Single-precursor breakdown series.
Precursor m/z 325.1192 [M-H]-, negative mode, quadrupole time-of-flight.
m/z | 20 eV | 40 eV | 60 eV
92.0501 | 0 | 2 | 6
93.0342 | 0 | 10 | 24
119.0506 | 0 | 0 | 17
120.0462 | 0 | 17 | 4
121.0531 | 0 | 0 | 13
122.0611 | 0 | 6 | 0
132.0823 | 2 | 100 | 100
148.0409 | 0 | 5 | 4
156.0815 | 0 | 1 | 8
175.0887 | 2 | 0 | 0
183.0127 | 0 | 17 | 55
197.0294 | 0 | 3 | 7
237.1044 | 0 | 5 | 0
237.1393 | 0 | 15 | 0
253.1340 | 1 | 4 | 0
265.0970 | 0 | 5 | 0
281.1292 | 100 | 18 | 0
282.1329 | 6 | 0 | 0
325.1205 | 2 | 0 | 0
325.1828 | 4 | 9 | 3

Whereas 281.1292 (C17H17N2O2-) is the most intense fragment under gentle conditions, 132.0823 (C9H10N-) prevails under harsh ones.
- Peak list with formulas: 281.1292 C17H17N2O2-, 237.1393 C16H17N2-, 132.0823 C9H10N-, 121.0531 C7H7NO-, 120.0462 C7H6NO-, 119.0506 C8H7O-, 93.0342 C6H5O-
- Identify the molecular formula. C18H18N2O4
- Proposed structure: Cc1nc(C2CC2)ccc1C(=O)N1CCc2occc2C1C(=O)O
